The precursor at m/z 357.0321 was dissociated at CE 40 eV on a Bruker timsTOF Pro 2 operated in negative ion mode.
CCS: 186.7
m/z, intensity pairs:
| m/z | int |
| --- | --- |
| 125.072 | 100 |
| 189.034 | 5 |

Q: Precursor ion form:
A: [M-H]-
Q: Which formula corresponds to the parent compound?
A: C14H15ClN2O5S
Q: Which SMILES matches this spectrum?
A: Cc1c(C(=O)O)cc(Cl)cc1S(=O)(=O)N1CC(=O)N(C2CC2)C1
